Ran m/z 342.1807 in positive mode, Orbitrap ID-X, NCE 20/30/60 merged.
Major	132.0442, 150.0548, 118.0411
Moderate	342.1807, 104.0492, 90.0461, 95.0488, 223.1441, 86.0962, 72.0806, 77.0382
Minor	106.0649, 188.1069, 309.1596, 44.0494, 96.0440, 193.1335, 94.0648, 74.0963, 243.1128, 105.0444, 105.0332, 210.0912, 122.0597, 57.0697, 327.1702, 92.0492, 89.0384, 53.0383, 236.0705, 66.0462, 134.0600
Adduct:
[M+H]+
From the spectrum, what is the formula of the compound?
C19H23N3O3
Identity:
Nexturastat A
Candidate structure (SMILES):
ONC(=O)c1ccc(CN(CCCC)C(=O)Nc2ccccc2)cc1
